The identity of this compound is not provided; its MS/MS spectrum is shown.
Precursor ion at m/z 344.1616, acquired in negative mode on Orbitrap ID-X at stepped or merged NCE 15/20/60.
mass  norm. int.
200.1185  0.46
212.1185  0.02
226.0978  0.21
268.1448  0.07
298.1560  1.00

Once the [M+HCOO]- adduct is accounted for, M = 344.1616 - 44.9982 = 299.1634 Da.
Mass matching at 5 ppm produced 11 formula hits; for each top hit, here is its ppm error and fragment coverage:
C17H21N3O2 +0.1 ppm, 100%
C8H23FN7O2P -0.3 ppm, 88%
C10H21N9S -2.2 ppm, 88%
C9H25N5O4S +2.2 ppm, 100%
C12H21F4N3O +4.4 ppm, 73%
Tied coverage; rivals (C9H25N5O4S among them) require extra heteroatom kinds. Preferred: C17H21N3O2, +0.1 ppm, RDBE 9.
My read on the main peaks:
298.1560 C17H20N3O2-, loss of formic acid from the adduct (CH2O2)
268.1448 C16H18N3O-, loss of C2H4O3
226.0978 C13H12N3O-, loss of C5H10O3
200.1185 C12H14N3-, loss of C6H8O4
Bond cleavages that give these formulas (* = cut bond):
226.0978 *C(=O)Nc1cc(-c2cc(C)c(C)cc2C)[nH]n1
200.1185 *Nc1cc(-c2cc(C)c(C)cc2C)[nH]n1
Identified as Cc1cc(C)c(-c2cc(NC(=O)C3CCOC3)n[nH]2)cc1C (molecular formula C17H21N3O2).
Stereochemistry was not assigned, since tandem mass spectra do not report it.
